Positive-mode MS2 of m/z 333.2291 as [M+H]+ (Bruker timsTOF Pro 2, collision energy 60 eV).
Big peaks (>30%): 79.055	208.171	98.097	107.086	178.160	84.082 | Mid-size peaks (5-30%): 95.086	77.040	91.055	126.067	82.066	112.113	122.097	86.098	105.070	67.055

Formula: C18H28N4O2
Rdbe: 7
Groups: tertiary amine; morpholine
Smiles: CC1(C)CN(Cc2nnc3n2CCOC3)CC2(CC3CCC2C3)O1
